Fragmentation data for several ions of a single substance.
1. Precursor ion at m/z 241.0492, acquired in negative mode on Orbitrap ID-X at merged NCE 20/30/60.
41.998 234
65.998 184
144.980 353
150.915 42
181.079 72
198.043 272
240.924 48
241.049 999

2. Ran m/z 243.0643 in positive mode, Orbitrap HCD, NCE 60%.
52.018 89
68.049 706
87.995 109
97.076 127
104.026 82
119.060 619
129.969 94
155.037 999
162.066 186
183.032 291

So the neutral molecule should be 242.0565 from 241.0492 as [M-H]-; 242.0570 from 243.0643 as [M+H]+.
Q: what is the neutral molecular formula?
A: C9H11ClN4O2
Q: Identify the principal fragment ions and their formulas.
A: from the [M-H]- precursor, 198.043 C8H9ClN3O-, 144.980 C4H2ClN2O2-
Q: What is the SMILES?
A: N=C1CCCN1Cc1nc(O)nc(O)c1Cl
Q: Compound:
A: Tipiracil
